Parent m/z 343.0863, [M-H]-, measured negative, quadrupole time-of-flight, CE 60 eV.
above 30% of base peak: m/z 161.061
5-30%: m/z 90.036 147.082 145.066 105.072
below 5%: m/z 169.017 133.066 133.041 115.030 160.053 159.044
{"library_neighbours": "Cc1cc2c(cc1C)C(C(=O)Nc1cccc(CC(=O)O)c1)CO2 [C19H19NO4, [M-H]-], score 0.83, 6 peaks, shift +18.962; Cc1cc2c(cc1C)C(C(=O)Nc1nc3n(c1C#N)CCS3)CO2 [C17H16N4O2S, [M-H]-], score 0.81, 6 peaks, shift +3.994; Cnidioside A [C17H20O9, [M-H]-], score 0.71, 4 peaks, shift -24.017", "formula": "C18H17ClN2O3", "fragments": "161.061 C10H9O2-, 147.082 C10H11O-, 145.066 C10H9O-, 105.072 C8H9-, 90.036 C6H4N-", "smiles": "Cc1cc2c(cc1C)C(C(=O)Nc1cc(C(N)=O)ccc1Cl)CO2", "name": "N-(5-carbamoyl-2-chlorophenyl)-5,6-dimethyl-2,3-dihydro-1-benzofuran-3-carboxamide"}
